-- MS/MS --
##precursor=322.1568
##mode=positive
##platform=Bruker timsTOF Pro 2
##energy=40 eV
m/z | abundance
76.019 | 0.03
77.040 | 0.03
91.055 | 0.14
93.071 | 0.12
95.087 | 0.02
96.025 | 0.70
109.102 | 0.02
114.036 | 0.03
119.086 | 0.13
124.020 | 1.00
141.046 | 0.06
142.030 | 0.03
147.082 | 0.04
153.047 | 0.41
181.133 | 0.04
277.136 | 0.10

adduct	[M+H]+
neutral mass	321.1489
precursor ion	C16H21FN3O3+
fragments	277.136 C15H18FN2O2+; 181.133 C10H17N2O+; 153.047 C7H6FN2O+; 141.046 C6H6FN2O+; 124.020 C6H3FNO+; 96.025 C5H3FN+
neutral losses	CH3NO (formamide (or NH3 + CO)) to 277.136
formula	C16H20FN3O3
rdbe	8
groups	amide, pyridine, piperidine, aryl fluoride
smiles	NC(=O)C1CCC(C2CCN(C(=O)c3ccc(F)cn3)CC2)O1
